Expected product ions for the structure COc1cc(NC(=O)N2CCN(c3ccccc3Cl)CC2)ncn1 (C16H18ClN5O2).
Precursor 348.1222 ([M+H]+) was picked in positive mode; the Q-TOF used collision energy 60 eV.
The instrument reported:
strong (30-100%): 111.0192,118.0653,119.0732,152.0458,154.0425. medium (5-30%): 68.0132,91.0547,138.0107. weak (0-5%): 69.0082,117.0575.
CCS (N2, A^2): 184.5
